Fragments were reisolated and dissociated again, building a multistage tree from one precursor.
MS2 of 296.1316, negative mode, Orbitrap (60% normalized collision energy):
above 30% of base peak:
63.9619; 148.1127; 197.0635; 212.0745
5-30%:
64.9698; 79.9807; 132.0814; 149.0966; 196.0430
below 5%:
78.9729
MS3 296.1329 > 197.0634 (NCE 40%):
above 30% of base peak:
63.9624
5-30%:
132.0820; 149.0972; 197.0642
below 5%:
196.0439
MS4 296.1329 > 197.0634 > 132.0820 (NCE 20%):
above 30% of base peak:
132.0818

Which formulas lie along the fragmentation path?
C15H22NO3S- -(C5H9NO)-> C10H13O2S-
1. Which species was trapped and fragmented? [M-H]-
2. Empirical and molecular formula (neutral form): C15H23NO3S
3. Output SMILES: O=S(=O)(NCC1(O)CCC1)c1ccc(C(C)(C)C)cc1
